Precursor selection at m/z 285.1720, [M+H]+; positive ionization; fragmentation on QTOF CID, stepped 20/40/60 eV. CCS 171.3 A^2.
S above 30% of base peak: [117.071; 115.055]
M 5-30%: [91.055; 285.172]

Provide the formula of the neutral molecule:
C16H20N4O
Which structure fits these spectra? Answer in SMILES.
OC1(Cn2ccnn2)CCN(CC=Cc2ccccc2)C1
